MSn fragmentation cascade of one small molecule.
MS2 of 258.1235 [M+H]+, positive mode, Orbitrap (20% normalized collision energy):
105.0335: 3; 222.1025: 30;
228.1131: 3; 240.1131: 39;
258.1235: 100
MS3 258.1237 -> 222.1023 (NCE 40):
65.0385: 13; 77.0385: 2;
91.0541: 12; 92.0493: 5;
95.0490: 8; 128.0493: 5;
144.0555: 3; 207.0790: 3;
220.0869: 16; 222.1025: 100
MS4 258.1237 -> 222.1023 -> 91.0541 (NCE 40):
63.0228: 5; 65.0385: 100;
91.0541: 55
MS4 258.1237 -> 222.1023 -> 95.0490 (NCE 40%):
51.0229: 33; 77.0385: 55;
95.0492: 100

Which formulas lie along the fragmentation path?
C14H16N3O2+ -(H4O2)-> C14H12N3+
- Molecular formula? C14H15N3O2
- Any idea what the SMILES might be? [nH]1nc(C2CCCO2)cc1NC(=O)c1ccccc1
